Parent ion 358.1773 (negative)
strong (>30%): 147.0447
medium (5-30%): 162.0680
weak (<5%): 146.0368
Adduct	[M-H]-
Formula	C19H25N3O4
Fragments	162.0680 C8H8N3O-; 147.0447 C9H7O2-
Rdbe	9
Smiles	COc1cc2c(cc1OC)C(CC(=O)O)N(Cc1cn(C)nc1C)CC2
Instrument	Orbitrap ID-X
Collision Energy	NCE 60
